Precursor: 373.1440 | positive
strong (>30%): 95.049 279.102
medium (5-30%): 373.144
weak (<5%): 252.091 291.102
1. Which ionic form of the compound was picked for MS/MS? [M+H]+
2. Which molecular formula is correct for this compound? C17H20N6O2S
3. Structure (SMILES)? c12cnn(C)c1nc(C(=O)NCc1ccc(C)o1)nc2N1CCSCC1
4. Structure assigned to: 1-METHYL-N-[(5-METHYLFURAN-2-YL)METHYL]-4-(THIOMORPHOLIN-4-YL)-1H-PYRAZOLO[3,4-D]PYRIMIDINE-6-CARBOXAMIDE
5. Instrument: Orbitrap ID-X
6. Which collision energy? 20% (normalized)
